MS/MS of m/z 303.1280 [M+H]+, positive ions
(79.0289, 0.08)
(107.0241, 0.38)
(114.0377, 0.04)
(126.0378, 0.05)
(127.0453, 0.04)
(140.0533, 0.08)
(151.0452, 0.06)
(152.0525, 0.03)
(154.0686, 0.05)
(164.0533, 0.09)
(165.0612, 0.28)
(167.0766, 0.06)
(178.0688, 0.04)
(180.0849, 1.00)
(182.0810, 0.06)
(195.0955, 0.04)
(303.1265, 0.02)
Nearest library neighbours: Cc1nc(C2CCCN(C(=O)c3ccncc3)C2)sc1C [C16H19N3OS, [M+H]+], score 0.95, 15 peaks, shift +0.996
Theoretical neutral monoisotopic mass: 302.1201
What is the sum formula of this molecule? C15H18N4OS
Suggested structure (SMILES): CCc1csc(C2CCCN(C(=O)c3cncnc3)C2)n1
Name: 5-[3-(4-ethyl-1,3-thiazol-2-yl)piperidine-1-carbonyl]pyrimidine
MS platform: Bruker timsTOF Pro 2
Collision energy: 40 eV
Collision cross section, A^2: 167.2
